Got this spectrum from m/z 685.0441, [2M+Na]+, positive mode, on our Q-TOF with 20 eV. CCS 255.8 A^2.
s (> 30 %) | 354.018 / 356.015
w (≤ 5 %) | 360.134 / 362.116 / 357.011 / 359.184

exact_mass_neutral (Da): 331.0281
So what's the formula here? C13H14ClNO5S
How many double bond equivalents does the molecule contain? 7
